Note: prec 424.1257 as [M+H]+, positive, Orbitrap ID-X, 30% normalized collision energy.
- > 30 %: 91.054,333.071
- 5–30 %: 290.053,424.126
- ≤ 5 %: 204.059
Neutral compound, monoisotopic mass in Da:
423.1188
Molecular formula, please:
C21H21N5OS2
Which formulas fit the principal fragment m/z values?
333.071 C14H15N5OS2+; 290.053 C12H12N5S2+; 91.054 C7H7+
Interpret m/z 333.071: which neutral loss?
C7H7
Any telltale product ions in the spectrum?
91.054 = benzyl/tropylium
Unsaturation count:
14
Any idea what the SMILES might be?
CC(=O)CSc1nnc(-c2sc3nc(C)cc(C)c3c2N)n1Cc1ccccc1
